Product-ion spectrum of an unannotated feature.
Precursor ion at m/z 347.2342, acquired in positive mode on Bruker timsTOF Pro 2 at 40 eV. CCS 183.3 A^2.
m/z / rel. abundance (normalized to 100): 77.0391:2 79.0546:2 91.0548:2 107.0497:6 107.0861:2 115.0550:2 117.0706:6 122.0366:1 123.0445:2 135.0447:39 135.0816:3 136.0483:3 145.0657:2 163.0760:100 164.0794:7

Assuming [M+H]+, what neutral mass results? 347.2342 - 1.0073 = 346.2269 Da.
We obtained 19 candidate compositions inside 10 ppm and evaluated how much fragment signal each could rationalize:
C13H30N8OS +1.7 ppm, 87%
C20H30N2O3 +3.7 ppm, 95%
C15H31ClN6O +6.2 ppm, 84%
C20H30N2O3 was retained as the molecular formula: +3.7 ppm, RDBE 7, best fragment agreement.
Consistent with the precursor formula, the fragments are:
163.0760 C10H11O2+, loss of C10H20N2O
135.0816 C9H11O+, loss of C11H20N2O2
135.0447 C8H7O2+, loss of C12H24N2O
117.0706 C9H9+, loss of C11H22N2O3
107.0497 C7H7O+, loss of C13H24N2O2
Verdict: O1CCCOc2cccc(CNC3CCN(C(=O)C(C)C)CC3C)c21 (formula C20H30N2O3).
